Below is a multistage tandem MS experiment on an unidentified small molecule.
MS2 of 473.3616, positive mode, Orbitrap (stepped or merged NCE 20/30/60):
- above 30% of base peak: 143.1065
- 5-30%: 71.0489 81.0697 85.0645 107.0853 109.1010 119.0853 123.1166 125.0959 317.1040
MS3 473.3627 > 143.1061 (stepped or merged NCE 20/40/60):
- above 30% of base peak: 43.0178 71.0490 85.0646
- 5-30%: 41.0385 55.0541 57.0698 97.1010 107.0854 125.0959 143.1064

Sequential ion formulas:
C30H49O4+ -(C22H34O2)-> C8H15O2+
- Fragmented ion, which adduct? [M+H-H2O]+
- Give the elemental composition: C30H50O5
- Compound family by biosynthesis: Terpenoids / Triterpenoids / Cycloartane triterpenoids
- Write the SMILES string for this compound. CC(C)(O)C1CCC(C)(C2C(O)CC3(C)C4CC(O)C5C(C)(C)C(O)CCC56CC46CCC23C)O1
- Structure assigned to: Cycloastragenol
